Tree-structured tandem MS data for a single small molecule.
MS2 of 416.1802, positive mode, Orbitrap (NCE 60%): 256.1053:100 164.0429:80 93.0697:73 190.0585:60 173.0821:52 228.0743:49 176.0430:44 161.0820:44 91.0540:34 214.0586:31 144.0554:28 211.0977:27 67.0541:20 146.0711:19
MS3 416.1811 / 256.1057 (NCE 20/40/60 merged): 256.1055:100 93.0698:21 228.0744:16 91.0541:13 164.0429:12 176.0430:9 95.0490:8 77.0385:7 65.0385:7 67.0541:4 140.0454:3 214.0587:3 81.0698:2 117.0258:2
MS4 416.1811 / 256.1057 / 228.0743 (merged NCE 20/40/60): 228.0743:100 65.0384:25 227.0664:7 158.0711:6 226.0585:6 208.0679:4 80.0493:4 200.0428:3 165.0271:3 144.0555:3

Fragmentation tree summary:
C20H21F3N7+, minus C8H8N4 gives C12H13F3N3+, minus C2H4 gives C10H9F3N3+
Q: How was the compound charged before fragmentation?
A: [M+H]+
Q: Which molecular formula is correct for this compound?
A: C20H20F3N7
Q: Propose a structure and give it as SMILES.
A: Cc1nc(N2CC3CC(C)N(c4nccc(C(F)(F)F)n4)C3C2)c2ccncc2n1
